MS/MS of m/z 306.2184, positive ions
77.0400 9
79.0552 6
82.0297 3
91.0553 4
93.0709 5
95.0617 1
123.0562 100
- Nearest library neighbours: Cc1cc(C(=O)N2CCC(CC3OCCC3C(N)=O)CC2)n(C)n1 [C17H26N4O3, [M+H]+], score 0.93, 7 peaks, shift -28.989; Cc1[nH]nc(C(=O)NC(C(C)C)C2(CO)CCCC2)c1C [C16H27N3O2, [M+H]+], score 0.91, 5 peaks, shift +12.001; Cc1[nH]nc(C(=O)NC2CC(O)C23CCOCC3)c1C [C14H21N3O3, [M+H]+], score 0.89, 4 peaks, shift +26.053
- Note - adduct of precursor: [M+H]+
- exact_mass_neutral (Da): 305.2103
- Top-ranked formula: C17H27N3O2
- Note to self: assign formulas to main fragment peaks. 123.0562 C6H7N2O+, 93.0709 C7H9+, 91.0553 C7H7+, 79.0552 C6H7+, 77.0400 C6H5+
- Annotated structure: CCOC1CC(NC(=O)c2cnn(C)c2C)C12CCCCC2
- Exam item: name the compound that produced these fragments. N-{3-ethoxyspiro[3.5]nonan-1-yl}-1,5-dimethyl-1H-pyrazole-4-carboxamide
- Instrument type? Bruker timsTOF Pro 2
- Which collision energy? 60 eV
- Collision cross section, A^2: 176.6
